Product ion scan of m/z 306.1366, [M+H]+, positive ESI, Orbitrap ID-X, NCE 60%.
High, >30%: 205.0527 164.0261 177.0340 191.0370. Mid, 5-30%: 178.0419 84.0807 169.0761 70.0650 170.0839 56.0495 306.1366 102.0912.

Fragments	205.0527 C11H10ClN2+; 191.0370 C10H8ClN2+; 170.0839 C11H10N2+; 169.0761 C11H9N2+; 164.0261 C9H7ClN+; 84.0807 C5H10N+; 70.0650 C4H8N+; 56.0495 C3H6N+
Formula	C16H20ClN3O
Rdbe	8
Smiles	OCCCN1CCN(c2ccnc3cc(Cl)ccc23)CC1
